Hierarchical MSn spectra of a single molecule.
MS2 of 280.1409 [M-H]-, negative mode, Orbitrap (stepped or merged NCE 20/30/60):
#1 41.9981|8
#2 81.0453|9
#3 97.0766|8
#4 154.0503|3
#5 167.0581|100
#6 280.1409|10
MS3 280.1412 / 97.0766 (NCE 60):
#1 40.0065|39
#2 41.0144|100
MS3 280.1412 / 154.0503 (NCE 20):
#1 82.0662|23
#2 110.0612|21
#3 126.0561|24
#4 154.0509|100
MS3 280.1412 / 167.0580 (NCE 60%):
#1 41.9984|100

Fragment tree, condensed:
C12H18N5O3-, minus C5H10N4 gives C7H8NO3-
Formula	C12H19N5O3
Smiles	CC(C)(C)n1nnc(C(=O)N2CCCCC2C(=O)O)n1
